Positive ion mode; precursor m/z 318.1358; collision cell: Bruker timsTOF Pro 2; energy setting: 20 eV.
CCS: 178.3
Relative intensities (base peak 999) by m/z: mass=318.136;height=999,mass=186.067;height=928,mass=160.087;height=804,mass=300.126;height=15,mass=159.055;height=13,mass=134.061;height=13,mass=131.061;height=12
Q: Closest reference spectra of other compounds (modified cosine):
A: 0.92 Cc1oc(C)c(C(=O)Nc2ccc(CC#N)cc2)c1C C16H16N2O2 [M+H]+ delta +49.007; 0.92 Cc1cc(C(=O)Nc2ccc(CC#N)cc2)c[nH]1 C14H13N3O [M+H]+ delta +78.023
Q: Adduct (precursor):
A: [M+H]+
Q: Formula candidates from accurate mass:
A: C15H16FN5O2 (-0.9 ppm), C18H15N5O (+2.7 ppm), C9H18F3N5O4 (-8.1 ppm), C9H23N3O7S (+9.0 ppm); 40 CHNOPSFCl formulas within 10 ppm
Q: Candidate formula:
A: C18H15N5O
Q: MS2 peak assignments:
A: 186.067 C10H8N3O+; 160.087 C9H10N3+
Q: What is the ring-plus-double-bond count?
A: 14
Q: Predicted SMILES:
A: Cc1c(C(=O)Nc2cccc3[nH]ccc23)cnn1-c1ccccn1
Q: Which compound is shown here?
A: N-(1H-indol-4-yl)-5-methyl-1-(pyridin-2-yl)-1H-pyrazole-4-carboxamide
